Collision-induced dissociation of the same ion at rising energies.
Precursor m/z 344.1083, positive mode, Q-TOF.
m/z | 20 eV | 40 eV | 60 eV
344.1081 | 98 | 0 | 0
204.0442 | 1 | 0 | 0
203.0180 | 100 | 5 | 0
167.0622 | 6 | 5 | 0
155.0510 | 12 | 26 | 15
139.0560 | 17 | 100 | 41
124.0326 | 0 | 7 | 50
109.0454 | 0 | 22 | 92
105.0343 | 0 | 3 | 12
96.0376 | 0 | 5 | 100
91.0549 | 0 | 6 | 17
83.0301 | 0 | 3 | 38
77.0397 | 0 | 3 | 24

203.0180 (C8H8FO3S+) is most intense at low collision energy but is overtaken by 96.0376 (C6H5F+) at high collision energy.
ADDUCT: [M+H]+
FRAGMENTS: 203.0180 C8H8FO3S+, 139.0560 C8H8FO+, 109.0454 C7H6F+, 96.0376 C6H5F+
FORMULA: C14H18FN3O4S
SMILES: COc1ccc(S(=O)(=O)Nc2nnc(C(C)(C)C)o2)c(C)c1F
